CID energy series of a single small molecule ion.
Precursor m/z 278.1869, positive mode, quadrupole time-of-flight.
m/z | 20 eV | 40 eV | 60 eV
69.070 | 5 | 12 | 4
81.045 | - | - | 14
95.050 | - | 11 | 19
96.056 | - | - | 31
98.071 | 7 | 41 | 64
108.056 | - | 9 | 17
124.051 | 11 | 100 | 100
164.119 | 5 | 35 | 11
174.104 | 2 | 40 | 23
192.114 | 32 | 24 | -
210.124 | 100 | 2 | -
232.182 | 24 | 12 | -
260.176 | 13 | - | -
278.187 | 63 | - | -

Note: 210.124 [C10H16N3O2+] is the top peak at low CE, replaced by 124.051 [C5H6N3O+] once the energy is high.
ADDUCT	[M+H]+
FRAGMENTS	260.176 C15H22N3O+, 232.182 C14H22N3+, 210.124 C10H16N3O2+, 192.114 C10H14N3O+, 174.104 C10H12N3+, 164.119 C9H14N3+, 124.051 C5H6N3O+, 108.056 C5H6N3+
FORMULA	C15H23N3O2
SMILES	Cc1cc(NC(=O)C2(O)CCCC2)nn1C(C)C1CC1
NAME	N-[1-(1-cyclopropylethyl)-5-methyl-1H-pyrazol-3-yl]-1-hydroxycyclopentane-1-carboxamide
